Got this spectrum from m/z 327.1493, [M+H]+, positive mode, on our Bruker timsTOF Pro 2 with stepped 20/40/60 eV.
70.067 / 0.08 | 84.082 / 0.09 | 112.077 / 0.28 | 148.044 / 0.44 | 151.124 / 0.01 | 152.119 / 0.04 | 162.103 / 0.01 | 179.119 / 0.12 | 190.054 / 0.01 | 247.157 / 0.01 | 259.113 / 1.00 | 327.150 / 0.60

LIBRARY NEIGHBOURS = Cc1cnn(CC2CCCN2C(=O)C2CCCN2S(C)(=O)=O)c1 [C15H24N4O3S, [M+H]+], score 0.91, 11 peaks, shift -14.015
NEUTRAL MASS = 326.1413
FORMULA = C14H22N4O3S
DIAGNOSTIC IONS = 70.067 = pyrrolinium (proline/pyrrolidine immonium)
SMILES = CS(=O)(=O)N1CCCC1C(=O)N1CCCC1Cn1cccn1
